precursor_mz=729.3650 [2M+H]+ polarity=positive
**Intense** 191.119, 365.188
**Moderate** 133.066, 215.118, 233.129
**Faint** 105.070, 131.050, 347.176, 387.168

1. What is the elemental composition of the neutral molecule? C22H24N2O3
2. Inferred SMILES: c1ccc2c(c1)C(CC(=O)Nc1cccc(N3CCCCC3=O)c1)CCO2
3. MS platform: Bruker timsTOF Pro 2
4. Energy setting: 60 eV
5. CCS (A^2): 260.9
